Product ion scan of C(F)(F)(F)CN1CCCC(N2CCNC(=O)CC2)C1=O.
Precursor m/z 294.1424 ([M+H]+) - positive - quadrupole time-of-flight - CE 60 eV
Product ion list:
152.0684 <100> (C6H9F3N+)
110.0217 <41> (C3H3F3N+)
98.0606 <12> (C5H8NO+)
150.0527 <8> (C6H7F3N+)
82.0661 <8> (C5H8N+)
162.0526 <6> (C7H7F3N+)
83.0108 <5> (C2H2F3+)
193.0954 <5> (C8H12F3N2+)
Ion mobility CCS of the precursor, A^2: 163.3
